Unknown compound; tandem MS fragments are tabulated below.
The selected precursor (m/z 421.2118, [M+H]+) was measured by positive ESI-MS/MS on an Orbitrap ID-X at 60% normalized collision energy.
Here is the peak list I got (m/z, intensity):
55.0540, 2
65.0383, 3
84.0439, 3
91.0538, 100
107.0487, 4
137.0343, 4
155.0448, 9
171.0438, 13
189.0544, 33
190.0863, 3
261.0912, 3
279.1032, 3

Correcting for [M+H]+, the parent compound comes out at 421.2118 - 1.0073 = 420.2045 Da.
Candidate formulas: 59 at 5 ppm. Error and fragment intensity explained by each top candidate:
C25H28N2O4 -0.9 ppm, 98%
C19H29N6O3P +1.5 ppm, 97%
C18H25FN8O3 +2.8 ppm, 98%
Coverage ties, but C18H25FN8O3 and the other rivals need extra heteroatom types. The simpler C25H28N2O4 is right (-0.9 ppm; RDBE 13).
Annotated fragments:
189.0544 C11H9O3+, loss of C14H20N2O
155.0448 C6H7N2O3+, loss of C19H22O
137.0343 C6H5N2O2+, loss of C19H24O2
107.0487 C7H7O+, loss of C18H22N2O3
91.0538 C7H7+, loss of C18H22N2O4; benzyl/tropylium
Structural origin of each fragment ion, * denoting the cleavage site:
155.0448 *OC(=O)C1=C(C)NC(=O)NC1*
137.0343 *C(=O)C1=C(C)NC(=O)NC1*
107.0487 *OCc1ccccc1
91.0538 *Cc1ccccc1
The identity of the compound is CC1=C(C(=O)OC2CCCC2C)C(c2ccccc2OCc2ccccc2)NC(=O)N1, formula C25H28N2O4.
Exact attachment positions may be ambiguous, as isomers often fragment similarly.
